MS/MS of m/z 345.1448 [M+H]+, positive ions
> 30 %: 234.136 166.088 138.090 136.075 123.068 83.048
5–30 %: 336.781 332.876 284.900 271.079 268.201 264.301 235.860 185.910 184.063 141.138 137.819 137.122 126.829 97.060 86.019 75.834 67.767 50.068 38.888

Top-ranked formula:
C18H20N2O5
Which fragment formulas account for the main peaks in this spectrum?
184.063 C11H8N2O+, 166.088 C9H12NO2+, 123.068 C7H9NO+, 83.048 C5H7O+
Assigned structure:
Cc1cc(C2(NC(=O)c3cccc(CC(=O)O)c3)CCOCC2)on1
Name:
2-(3-{[4-(3-methyl-1,2-oxazol-5-yl)oxan-4-yl]carbamoyl}phenyl)acetic acid
Instrument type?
Bruker timsTOF Pro 2
Collision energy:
40 eV
Collision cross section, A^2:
248.4
